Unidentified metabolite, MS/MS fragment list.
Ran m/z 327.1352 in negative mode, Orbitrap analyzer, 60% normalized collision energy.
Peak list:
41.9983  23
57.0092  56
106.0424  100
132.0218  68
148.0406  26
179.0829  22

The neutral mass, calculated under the [M-H]- assumption, is 327.1352 + 1.0073 = 328.1425 Da.
How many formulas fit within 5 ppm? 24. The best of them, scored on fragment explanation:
C18H20N2O4 +0.5 ppm, 100%
C11H20N8O2S -1.6 ppm, 100%
C15H21FN2O5 -3.0 ppm, 100%
Equal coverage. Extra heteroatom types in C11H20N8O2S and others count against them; C18H20N2O4 stands (+0.5 ppm, RDBE 10).
Peak-by-peak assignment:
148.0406 C8H6NO2-, loss of C10H13NO2
132.0218 C8H4O2-, loss of C10H15N2O2
106.0424 C7H6O-, loss of C11H13N2O3
57.0092 CHN2O-, loss of C17H18O3
41.9983 CNO-, loss of C17H19NO3; cyanate
Compound: c1(CC(=O)NNC(=O)Cc2ccc(OC)cc2)ccc(OC)cc1; Formula: C18H20N2O4
